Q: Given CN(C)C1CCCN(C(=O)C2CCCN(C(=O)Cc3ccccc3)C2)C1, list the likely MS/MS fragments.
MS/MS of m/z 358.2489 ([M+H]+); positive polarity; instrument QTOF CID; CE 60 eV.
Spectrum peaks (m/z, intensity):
mz  I  assignment
69.0700  4  C5H9+
82.0650  2  C5H8N+
84.0808  100  C5H10N+
91.0543  31  C7H7+
112.0757  85  C6H10NO+
152.1070  7  C9H14NO+
202.1221  3  C13H16NO+
Collision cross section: 178.4
